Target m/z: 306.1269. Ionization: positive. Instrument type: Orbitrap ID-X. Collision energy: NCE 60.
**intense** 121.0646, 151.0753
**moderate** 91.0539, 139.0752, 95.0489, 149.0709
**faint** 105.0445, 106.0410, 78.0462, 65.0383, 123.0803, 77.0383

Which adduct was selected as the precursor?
[M+H]+
Which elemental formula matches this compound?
C15H19N3O2S
Moieties:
methoxy, thioether, benzene ring, pyrimidine
Structure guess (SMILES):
COc1ccc(CNc2nc(SC)ncc2C)c(OC)c1
